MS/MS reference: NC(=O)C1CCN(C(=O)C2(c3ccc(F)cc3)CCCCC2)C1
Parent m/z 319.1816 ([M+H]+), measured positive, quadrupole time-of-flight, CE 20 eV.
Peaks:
> 30 %	115.0874 [C5H11N2O+],177.1083 [C12H14F+]
5–30 %	109.0457 [C7H6F+],319.1819 [C18H24FN2O2+]
Collision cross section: 171.5
